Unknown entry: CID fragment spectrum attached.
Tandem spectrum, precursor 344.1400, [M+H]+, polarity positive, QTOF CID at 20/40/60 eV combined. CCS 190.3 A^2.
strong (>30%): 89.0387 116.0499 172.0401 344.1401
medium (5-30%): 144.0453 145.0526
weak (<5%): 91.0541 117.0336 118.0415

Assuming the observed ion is [M+H]+, M is 344.1400 - 1.0073 = 343.1327 Da.
There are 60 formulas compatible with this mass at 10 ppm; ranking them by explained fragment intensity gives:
C18H18FN3O3 -1.4 ppm, 100%
C21H17N3O2 +1.9 ppm, 100%
C19H22NO3P -2.9 ppm, 100%
Equal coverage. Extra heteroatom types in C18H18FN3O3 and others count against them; C21H17N3O2 stands (+1.9 ppm, RDBE 15).
My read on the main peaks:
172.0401 C10H6NO2+, loss of C11H12N2
145.0526 C9H7NO+, loss of C12H11N2O
144.0453 C9H6NO+, loss of C12H12N2O
116.0499 C8H6N+, loss of C13H12N2O2
91.0541 C7H7+, loss of C14H11N3O2; benzyl/tropylium
89.0387 C7H5+, loss of C14H13N3O2
Pieces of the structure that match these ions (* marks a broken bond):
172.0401 *C(=O)c1ccc(-c2cnco2)cc1
145.0526 *c1ccc(-c2cnco2)cc1
144.0453 *c1ccc(-c2cnco2)cc1
116.0499 *Cc1ccc(C#N)cc1
All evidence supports C21H17N3O2 with the connectivity C=CCN(Cc1ccc(C#N)cc1)C(=O)c1ccc(-c2cnco2)cc1.
